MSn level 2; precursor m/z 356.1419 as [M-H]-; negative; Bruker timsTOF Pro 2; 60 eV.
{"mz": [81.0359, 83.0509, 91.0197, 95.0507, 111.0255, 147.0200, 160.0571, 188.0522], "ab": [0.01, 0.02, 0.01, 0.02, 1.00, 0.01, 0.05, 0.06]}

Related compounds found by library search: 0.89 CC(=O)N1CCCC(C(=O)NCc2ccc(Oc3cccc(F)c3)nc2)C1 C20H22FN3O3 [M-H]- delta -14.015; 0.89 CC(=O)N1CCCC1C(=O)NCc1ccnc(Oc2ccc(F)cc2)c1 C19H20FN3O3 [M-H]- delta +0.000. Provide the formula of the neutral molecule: C19H20FN3O3. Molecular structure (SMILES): O=C1CCCCC(C(=O)NCc2ccnc(Oc3ccc(F)cc3)c2)N1.
